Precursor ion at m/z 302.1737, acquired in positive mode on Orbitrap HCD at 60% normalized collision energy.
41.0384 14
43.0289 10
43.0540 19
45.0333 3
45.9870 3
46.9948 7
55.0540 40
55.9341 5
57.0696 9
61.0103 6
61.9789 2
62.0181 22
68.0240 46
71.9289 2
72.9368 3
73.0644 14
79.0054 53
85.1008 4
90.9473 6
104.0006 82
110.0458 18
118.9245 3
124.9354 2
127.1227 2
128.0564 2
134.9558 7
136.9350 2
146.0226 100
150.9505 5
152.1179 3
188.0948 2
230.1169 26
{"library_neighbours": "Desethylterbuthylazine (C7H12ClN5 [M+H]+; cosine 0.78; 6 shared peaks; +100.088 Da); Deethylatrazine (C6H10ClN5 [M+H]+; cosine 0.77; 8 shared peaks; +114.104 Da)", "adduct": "[M+H]+", "candidate_formulas": "C13H24ClN5O (-1.7 ppm), C18H23NO3 (-4.5 ppm), C9H25FN5O3P (-4.9 ppm); 10 CHNOPSFCl formulas within 5 ppm", "formula": "C13H24ClN5O", "precursor_ion": "C13H25ClN5O+", "fragments": "230.1169 C9H17ClN5+; 146.0226 C3H5ClN5+; 110.0458 C3H4N5+; 73.0644 C4H9O+; 57.0696 C4H9+; 55.0540 C4H7+; 43.0540 C3H7+; 41.0384 C3H5+", "diagnostic_ions": "57.0696 = butyl cation", "smiles": "CCCCCCNc1nc(Cl)nc(NC(C)(C)CO)n1", "name": "2-{[4-chloro-6-(hexylamino)-1,3,5-triazin-2-yl]amino}-2-methyl-1-propanol"}
